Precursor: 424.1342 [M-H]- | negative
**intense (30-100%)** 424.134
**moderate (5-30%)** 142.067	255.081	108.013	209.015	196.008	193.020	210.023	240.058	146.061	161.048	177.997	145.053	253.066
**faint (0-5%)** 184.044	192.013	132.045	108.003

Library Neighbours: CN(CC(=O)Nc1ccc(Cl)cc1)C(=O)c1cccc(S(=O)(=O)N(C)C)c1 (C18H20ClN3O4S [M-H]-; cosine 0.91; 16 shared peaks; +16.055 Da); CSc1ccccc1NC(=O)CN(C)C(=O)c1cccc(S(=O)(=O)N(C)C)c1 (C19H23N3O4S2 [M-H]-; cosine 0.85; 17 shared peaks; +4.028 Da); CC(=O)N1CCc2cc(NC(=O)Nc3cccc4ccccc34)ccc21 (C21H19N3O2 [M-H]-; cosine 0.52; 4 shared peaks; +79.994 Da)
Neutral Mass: 425.1409
Formula: C22H23N3O4S
Fragments: 196.008 C8H6NO3S-; 142.067 C10H8N-; 108.013 C2H6NO2S-
Smiles: c1ccc2ccccc2c1NC(=O)CN(C)C(=O)c1cccc(S(=O)(=O)N(C)C)c1
Instrument: Bruker timsTOF Pro 2
Collision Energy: stepped 20/40/60 eV
Ccs: 194.9
